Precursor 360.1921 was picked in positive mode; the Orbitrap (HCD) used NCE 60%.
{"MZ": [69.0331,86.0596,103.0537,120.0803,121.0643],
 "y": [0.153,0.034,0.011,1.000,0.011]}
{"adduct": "[M+H]+", "neutral_mass": "359.1845", "formula": "C19H25N3O4", "fragments": "120.0803 C8H10N+, 86.0596 C4H8NO+, 69.0331 C4H5O+", "smiles": "c1(C(C)NC(=O)C2CC(O)CN2C(C)=O)ccc(NC(=O)C2CC2)cc1"}
